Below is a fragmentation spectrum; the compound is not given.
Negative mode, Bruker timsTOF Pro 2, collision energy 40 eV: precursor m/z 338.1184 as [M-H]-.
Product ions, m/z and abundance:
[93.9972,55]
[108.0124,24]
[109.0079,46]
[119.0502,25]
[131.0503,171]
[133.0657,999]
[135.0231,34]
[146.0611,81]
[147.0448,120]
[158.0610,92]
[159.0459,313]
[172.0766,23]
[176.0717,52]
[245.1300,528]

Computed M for [M-H]-: 338.1184 + 1.0073 = 339.1257
Entry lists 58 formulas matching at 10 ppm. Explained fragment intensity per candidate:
C14H19FN5O2P -1.1 ppm, 100%
C15H21N3O4S +1.2 ppm, 100%
C15H19ClFN5O -1.6 ppm, 99%
C9H22N7O3PS +4.2 ppm, 100%
Rather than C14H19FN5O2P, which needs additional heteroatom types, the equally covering C15H21N3O4S is selected (+1.2 ppm, RDBE 7).
Explained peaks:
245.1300 C14H17N2O2-, loss of CH3NO2S
159.0459 C10H7O2-, loss of C5H13N3O2S
147.0448 C9H7O2-, loss of C6H13N3O2S
133.0657 C9H9O-, loss of C6H11N3O3S
131.0503 C9H7O-, loss of C6H13N3O3S
Fragment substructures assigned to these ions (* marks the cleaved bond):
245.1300 *N1CCN(C(=O)C2COc3ccccc3C2)CC1
159.0459 *C(=O)C1COc2ccccc2C1
133.0657 *C1COc2ccccc2C1
131.0503 *C1COc2ccccc2C1
Spectrum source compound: CNS(=O)(=O)N1CCN(C(=O)C2COc3ccccc3C2)CC1, C15H21N3O4S.
